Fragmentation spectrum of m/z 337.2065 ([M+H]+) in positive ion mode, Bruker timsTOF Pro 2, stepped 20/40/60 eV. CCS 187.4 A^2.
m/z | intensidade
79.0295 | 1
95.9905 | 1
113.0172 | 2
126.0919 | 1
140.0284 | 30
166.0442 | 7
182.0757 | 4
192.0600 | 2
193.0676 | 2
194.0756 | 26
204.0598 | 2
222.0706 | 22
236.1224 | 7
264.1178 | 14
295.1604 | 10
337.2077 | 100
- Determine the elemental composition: C17H28N4OS
- What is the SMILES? CC(C)Sc1ccc(N2CCC(C(=O)N(C)C(C)C)CC2)nn1
